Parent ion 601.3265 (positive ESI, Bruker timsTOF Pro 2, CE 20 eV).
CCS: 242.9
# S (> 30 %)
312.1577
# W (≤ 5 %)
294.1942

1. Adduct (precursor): [2M+Na]+
2. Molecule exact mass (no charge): 289.1678
3. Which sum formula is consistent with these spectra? C17H23NO3
4. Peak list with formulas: 312.1577 C17H23NNaO3+
